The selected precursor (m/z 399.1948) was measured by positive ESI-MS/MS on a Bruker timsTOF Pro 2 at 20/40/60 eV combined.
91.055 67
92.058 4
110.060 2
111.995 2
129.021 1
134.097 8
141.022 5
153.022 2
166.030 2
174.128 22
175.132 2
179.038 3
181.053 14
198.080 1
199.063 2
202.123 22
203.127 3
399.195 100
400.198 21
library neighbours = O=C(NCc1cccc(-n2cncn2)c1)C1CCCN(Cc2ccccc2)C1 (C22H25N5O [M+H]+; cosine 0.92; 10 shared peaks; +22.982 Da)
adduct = [M+H]+
candidate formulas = C22H27ClN4O (+0.5 ppm), C17H24F2N6O3 (-0.7 ppm), C19H27F5O3 (-1.3 ppm), C16H28F6O4 (-4.2 ppm); 92 CHNOPSFCl formulas within 10 ppm
formula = C22H27ClN4O
precursor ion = C22H28ClN4O+
smiles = c1ccccc1CN1CCCC(C(=O)NC2CCN(c3ncccc3Cl)C2)C1
